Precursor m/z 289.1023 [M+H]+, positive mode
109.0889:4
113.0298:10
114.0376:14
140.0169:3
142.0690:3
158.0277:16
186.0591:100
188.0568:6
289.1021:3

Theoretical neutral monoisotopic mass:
288.0944
Possible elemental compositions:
C9H18F2N2O4S (-1.8 ppm), C12H17FN2O3S (+2.2 ppm), C8H16F3N4O2P (-4.4 ppm); 44 CHNOPSFCl formulas within 10 ppm
What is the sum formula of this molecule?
C12H17FN2O3S
Assigned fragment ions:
142.0690 C7H12NS+, 114.0376 C5H8NS+, 113.0298 C5H7NS+
Enter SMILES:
CCOC(=O)c1sc(NC(=O)NCCCF)cc1C
Instrument:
Bruker timsTOF Pro 2
Energy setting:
20 eV
CCS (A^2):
168.7
